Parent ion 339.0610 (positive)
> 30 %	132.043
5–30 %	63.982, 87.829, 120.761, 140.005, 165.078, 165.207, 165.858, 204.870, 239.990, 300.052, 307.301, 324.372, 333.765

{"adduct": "[M+H]+", "neutral_mass": "338.0537", "formula": "C15H12F2N2O3S", "groups": "carboxylic acid; amide; benzene ring; thiazole; aryl fluoride", "smiles": "O=C(O)c1csc(CNC(=O)C2CC2c2ccc(F)cc2F)n1", "instrument": "Bruker timsTOF Pro 2", "collision_energy": "60 eV", "ccs": "246.9"}
